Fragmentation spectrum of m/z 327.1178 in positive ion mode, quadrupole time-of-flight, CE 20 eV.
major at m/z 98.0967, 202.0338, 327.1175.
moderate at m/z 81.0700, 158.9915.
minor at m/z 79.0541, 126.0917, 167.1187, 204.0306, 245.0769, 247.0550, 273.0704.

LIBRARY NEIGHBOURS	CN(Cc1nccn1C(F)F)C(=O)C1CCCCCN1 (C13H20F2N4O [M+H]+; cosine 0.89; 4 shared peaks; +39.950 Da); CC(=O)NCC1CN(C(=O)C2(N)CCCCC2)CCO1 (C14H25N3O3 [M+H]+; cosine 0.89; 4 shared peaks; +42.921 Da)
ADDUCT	[M+H-CH3OH]+
CANDIDATE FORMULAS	C18H27ClO3S (-0.6 ppm), C16H23FN2O4S (+1.3 ppm), C13H24F2N2O5S (-1.8 ppm), C19H19F5O (+3.2 ppm), C9H24ClN8O3P (-8.4 ppm); 90 CHNOPSFCl formulas within 10 ppm
FORMULA	C16H23FN2O4S
FRAGMENTS	202.0338 C8H9FNO2S+; 158.9915 C6H4FO2S+; 98.0967 C6H12N+; 81.0700 C6H9+
SMILES	COC(C1CC1)C(C)NC(=O)C(C)NS(=O)(=O)c1ccccc1F
